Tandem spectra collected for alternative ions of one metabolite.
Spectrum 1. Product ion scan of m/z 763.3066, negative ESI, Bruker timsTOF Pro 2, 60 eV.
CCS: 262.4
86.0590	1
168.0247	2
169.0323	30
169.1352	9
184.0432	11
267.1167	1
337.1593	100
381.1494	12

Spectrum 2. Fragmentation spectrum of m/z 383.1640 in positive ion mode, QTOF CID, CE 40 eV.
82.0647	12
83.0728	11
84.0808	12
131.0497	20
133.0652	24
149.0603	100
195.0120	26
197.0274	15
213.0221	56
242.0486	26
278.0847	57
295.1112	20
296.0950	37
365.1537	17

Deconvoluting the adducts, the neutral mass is 382.1569 from 763.3066 as [2M-H]-, 382.1567 from 383.1640 as [M+H]+.
1. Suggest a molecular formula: C18H26N2O5S
2. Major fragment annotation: from the [2M-H]- precursor, 337.1593 C17H25N2O3S-; 184.0432 C8H10NO2S-; 169.1352 C9H17N2O-; 169.0323 C8H9O2S-
3. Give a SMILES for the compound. Cc1ccc(S(=O)(=O)N2CCCC(NC(=O)C(C)C)C2)c(C)c1C(=O)O
